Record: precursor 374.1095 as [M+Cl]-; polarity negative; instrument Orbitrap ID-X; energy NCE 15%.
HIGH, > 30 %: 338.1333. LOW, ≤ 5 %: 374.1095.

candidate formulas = C17H23FNO3P (+0.4 ppm), C19H21N3OS (-1.3 ppm), C13H20F3N3O4 (-1.5 ppm), C13H24Cl2FN5 (+2.4 ppm), C16H22FN3O2S (-4.7 ppm); 25 CHNOPSFCl formulas within 5 ppm
formula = C19H21N3OS
fragments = 338.1333 C19H20N3OS-
smiles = C(=O)(NCCc1ncc(-c2cccs2)[nH]1)C(CC)c1ccccc1
